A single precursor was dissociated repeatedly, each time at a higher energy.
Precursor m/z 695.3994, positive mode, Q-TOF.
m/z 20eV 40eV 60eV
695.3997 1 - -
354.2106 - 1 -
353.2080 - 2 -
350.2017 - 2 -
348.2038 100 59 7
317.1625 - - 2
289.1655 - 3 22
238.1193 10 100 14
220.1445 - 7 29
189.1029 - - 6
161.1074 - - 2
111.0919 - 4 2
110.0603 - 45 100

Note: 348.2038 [C17H26N5O3+] is the top peak at low CE, replaced by 110.0603 [C6H8NO+] once the energy is high.
Adduct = [2M+H]+
Formula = C17H25N5O3
Smiles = Cc1nn(C)c(C)c1C1C(CN2C(=O)NC(C)(C)C2=O)CC(=O)N1C
